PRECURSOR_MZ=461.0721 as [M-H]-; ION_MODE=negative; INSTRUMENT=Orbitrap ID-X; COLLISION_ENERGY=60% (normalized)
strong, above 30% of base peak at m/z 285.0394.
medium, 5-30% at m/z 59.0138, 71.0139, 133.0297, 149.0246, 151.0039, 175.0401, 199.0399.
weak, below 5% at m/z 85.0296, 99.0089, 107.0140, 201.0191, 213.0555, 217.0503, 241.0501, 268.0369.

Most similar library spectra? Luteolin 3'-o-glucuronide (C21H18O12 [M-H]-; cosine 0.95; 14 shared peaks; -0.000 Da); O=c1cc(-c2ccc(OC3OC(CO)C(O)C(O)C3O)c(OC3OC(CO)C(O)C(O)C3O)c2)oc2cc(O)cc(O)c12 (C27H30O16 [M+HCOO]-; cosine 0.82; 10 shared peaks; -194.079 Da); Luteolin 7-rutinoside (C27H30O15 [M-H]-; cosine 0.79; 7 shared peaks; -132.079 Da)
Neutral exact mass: 462.0798
Possible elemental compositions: C13H13F3N10O4S (-0.1 ppm), C11H21ClF5N6O2PS (+0.2 ppm), C21H18O12 (-1.0 ppm), C12H24ClFO15 (+1.3 ppm), C14H15FN6O11 (+2.4 ppm); 216 CHNOPSFCl formulas within 5 ppm
Which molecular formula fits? C21H18O12
List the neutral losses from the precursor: C6H8O6 (an anhydro-hexuronic acid) to 285.0394
Which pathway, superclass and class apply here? Shikimates and Phenylpropanoids / Flavonoids / Flavones
Substructures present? carboxylic acid; phenol; alcohol; glycoside; benzene ring
Give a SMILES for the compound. O=C(O)C1OC(Oc2cc(O)c3c(=O)cc(-c4ccc(O)c(O)c4)oc3c2)C(O)C(O)C1O
Compound: Luteolin-7-glucuronide
Organisms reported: Cynara cardunculus, Sonchus arvensis, Tanacetum parthenium, among others
